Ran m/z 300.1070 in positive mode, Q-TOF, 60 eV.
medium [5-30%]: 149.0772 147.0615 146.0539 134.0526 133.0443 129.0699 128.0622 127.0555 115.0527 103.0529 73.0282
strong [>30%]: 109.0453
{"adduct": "[M+H]+", "formula": "C14H18FNO3S", "smiles": "c1(C2CCN(C(=O)CCS(C)(=O)=O)C2)cccc(F)c1", "name": "1-[3-(3-fluorophenyl)pyrrolidin-1-yl]-3-methanesulfonylpropan-1-one"}
